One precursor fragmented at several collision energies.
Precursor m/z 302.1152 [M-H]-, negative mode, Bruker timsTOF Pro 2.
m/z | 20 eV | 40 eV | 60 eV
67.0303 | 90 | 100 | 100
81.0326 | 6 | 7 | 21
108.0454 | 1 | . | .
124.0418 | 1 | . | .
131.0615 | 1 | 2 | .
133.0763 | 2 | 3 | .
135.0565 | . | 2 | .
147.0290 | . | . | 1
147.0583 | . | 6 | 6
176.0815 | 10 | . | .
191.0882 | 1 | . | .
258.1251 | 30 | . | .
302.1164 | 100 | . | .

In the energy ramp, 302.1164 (C15H16N3O4-) starts as the base peak and 67.0303 (C3H3N2-) ends as it.
{"fragments": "258.1251 C14H16N3O2-, 176.0815 C9H10N3O-, 67.0303 C3H3N2-", "formula": "C15H17N3O4", "smiles": "Cc1ccoc1C(=O)N1CCCC(n2cc(C(=O)O)cn2)C1"}
